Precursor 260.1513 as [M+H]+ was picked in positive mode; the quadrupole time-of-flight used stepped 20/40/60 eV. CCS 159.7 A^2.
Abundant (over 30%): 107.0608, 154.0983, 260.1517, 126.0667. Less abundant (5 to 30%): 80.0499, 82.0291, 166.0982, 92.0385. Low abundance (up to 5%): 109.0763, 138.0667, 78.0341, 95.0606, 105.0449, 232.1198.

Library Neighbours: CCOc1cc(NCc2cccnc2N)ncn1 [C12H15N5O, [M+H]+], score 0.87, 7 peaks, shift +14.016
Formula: C13H17N5O
Precursor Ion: C13H18N5O+
Smiles: c1cc(N)ncc1CN(C)c1cc(OCC)ncn1
Name: N-[(6-aminopyridin-3-yl)methyl]-6-ethoxy-N-methylpyrimidin-4-amine
